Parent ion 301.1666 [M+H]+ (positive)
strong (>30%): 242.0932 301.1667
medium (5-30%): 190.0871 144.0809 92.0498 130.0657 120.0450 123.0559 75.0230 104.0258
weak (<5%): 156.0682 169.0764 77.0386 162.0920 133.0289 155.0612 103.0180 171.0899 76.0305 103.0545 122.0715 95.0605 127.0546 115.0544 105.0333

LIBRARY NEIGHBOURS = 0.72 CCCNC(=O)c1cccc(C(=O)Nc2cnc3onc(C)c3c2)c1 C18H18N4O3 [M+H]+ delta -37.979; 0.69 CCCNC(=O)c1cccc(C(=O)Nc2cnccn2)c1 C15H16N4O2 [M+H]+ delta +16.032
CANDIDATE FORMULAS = C8H22ClFN8O (+1.4 ppm), C16H20N4O2 (+2.3 ppm), C15H25ClN2O2 (-3.8 ppm), C8H25ClN8S (-6.1 ppm); 25 CHNOPSFCl formulas within 10 ppm
FORMULA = C16H20N4O2
FRAGMENTS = 242.0932 C13H12N3O2+, 190.0871 C11H12NO2+, 144.0809 C10H10N+, 130.0657 C9H8N+, 92.0498 C6H6N+
SMILES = c1ccc(C(=O)Nc2c(C)n[nH]c2C)cc1C(=O)NCCC
INSTRUMENT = Bruker timsTOF Pro 2
COLLISION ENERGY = stepped 20/40/60 eV
CCS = 189.2
